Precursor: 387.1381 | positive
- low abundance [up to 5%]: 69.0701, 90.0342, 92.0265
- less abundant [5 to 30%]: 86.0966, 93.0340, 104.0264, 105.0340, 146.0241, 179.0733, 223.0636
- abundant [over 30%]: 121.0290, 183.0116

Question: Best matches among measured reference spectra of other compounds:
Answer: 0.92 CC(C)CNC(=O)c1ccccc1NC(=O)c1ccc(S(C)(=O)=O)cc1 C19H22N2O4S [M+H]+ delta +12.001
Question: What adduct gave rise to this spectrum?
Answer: [M+H]+
Question: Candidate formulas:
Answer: C16H29F2O2PS2 (-1.7 ppm), C20H22N2O4S (+2.1 ppm), C20H22F4OS (-5.0 ppm), C13H25ClFN4O4P (+5.8 ppm); 142 CHNOPSFCl formulas within 10 ppm
Question: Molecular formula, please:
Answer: C20H22N2O4S
Question: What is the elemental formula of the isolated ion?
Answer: C20H23N2O4S+
Question: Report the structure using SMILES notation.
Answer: CS(=O)(=O)c1ccc(C(=O)Nc2ccccc2C(=O)NC2CCCC2)cc1
Question: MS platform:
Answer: Bruker timsTOF Pro 2
Question: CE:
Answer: 60 eV
Question: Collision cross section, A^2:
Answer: 202.7
